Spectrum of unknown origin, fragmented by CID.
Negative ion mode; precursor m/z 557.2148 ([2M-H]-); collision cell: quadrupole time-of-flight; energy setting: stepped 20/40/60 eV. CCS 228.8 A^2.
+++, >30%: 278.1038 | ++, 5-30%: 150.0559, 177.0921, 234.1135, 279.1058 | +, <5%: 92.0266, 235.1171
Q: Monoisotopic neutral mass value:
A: 279.1107
Q: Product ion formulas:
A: 278.1038 C14H16NO5-, 234.1135 C13H16NO3-, 177.0921 C11H13O2-, 150.0559 C8H8NO2-
Q: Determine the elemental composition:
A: C14H17NO5
Q: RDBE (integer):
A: 7
Q: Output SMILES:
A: O=C(O)CNC(=O)c1cccc(OCC2CCCO2)c1
